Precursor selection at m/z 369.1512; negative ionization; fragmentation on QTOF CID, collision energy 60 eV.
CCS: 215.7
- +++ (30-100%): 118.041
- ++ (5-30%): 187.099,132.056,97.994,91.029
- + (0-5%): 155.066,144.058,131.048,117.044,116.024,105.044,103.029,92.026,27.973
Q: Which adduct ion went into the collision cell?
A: [M-H]-
Q: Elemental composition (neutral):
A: C18H22N6OS
Q: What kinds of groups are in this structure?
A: aniline nitrogen; nitrile; urea; pyridine; piperazine; thiazole
Q: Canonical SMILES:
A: CC(C)(C)c1cnc(NC(=O)N2CCN(c3ccc(C#N)cn3)CC2)s1
